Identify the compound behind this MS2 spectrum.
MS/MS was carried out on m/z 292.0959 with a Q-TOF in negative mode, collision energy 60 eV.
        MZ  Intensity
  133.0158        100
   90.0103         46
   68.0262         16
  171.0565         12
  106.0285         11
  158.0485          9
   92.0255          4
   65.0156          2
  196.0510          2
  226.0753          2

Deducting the [M-H]- adduct from the precursor gives 292.0959 + 1.0073 = 293.1032 Da.
Mass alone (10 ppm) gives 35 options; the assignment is C14H11N7O, error +2.3 ppm, RDBE 13.
Given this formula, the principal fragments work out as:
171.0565 C10H7N2O-, loss of C4H3N5
133.0158 C5HN4O-, loss of C9H9N3
92.0255 C4H2N3-, loss of C10H8N4O
90.0103 C4N3-, loss of C10H10N4O
68.0262 C2H2N3-, loss of C12H8N4O
Hit: 5-amino-1-{4-[(1H-1,2,4-triazol-1-yl)methyl]benzoyl}-1H-pyrazole-4-carbonitrile, C14H11N7O, N#Cc1cnn(C(=O)c2ccc(Cn3cncn3)cc2)c1N
